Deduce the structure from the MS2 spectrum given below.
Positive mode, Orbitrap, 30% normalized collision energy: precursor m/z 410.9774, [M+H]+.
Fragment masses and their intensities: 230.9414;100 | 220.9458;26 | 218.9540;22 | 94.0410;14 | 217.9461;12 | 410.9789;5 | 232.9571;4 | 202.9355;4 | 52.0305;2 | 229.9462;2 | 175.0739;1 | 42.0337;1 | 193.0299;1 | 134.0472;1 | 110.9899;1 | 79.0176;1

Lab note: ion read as [M+H]+, so M = 410.9774 - 1.0073 = 409.9701 Da.
Elemental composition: C14H11IN4OS, +0.7 ppm, RDBE 11.
Consistent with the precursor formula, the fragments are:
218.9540 C6H6IN+, loss of C8H6N3OS
217.9461 C6H5IN+, loss of C8H7N3OS
202.9355 C6H4I+, loss of C8H8N4OS
It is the C14H11IN4OS compound drawn as c1(-c2nnc(C(C)=O)n2Nc2ccc(I)cc2)cccs1.
